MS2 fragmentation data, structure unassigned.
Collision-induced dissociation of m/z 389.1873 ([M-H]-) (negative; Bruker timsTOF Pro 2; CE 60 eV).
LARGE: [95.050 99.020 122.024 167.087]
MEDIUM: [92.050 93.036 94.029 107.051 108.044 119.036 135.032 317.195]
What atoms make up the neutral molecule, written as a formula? C24H26N2O3. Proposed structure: Cc1cc(C(=O)NCC(=O)NCCC(c2ccccc2)c2ccccc2)c(C)o1.
